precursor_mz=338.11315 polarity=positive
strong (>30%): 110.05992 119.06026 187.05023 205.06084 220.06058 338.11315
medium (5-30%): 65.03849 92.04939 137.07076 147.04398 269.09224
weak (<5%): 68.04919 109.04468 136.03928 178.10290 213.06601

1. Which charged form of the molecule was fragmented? [M+H]+
2. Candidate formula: C18H15N3O4
3. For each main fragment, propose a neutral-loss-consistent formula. 187.05023 C10H7N2O2+, 147.04398 C9H7O2+, 136.03928 C7H6NO2+, 119.06026 C7H7N2+, 110.05992 C6H8NO+, 92.04939 C6H6N+, 65.03849 C5H5+
4. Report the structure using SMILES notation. Cc1ccc2ncc(C(=O)Nc3ccc4c(c3)OCCO4)c(=O)n2c1
5. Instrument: Orbitrap ID-X, MSn scans merged into one pseudo-MS2
6. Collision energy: merged NCE 20/30/40/60
